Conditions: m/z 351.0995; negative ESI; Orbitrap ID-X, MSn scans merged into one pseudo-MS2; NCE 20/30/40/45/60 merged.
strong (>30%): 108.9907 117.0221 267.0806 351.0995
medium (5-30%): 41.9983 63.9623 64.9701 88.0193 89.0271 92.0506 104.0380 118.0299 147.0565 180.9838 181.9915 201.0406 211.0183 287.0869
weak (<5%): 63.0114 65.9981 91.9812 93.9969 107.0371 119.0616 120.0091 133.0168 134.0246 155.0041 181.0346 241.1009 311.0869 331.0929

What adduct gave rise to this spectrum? [M-H]-. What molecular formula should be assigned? C14H19F3N2O3S. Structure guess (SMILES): CCCCN(C)S(=O)(=O)c1ccc(NC(=O)CC(F)(F)F)cc1.
